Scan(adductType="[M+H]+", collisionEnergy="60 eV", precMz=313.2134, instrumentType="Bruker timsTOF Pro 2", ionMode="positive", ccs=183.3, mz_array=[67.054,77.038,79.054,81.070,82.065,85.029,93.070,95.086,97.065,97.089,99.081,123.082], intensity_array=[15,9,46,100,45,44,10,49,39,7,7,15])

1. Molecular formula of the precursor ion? C16H29N2O4+
2. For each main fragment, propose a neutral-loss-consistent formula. 123.082 C8H11O+; 97.065 C6H9O+; 95.086 C7H11+; 85.029 C4H5O2+; 82.065 C5H8N+; 81.070 C6H9+; 79.054 C6H7+; 67.054 C5H7+
3. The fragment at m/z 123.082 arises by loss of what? C8H18N2O3
4. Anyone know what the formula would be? C16H28N2O4
5. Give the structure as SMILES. CCN(CC(=O)O)C1CC(NC(=O)CCC2CCCCO2)C1
